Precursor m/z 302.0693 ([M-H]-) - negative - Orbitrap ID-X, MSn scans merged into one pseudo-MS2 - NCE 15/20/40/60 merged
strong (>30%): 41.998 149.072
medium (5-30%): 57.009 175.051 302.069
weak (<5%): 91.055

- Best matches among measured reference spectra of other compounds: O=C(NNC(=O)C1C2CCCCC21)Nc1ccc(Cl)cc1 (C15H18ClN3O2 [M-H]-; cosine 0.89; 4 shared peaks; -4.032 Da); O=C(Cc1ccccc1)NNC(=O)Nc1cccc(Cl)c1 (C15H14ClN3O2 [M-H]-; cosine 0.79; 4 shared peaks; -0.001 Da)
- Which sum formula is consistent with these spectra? C15H14ClN3O2
- Class-specific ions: 41.998 = cyanate
- What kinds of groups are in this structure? amide; urea; benzene ring; aryl chloride
- Compound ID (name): N-(4-chlorophenyl)-2-(2-methylbenzoyl)hydrazinecarboxamide
- Putative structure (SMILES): Cc1ccccc1C(=O)NNC(=O)Nc1ccc(Cl)cc1
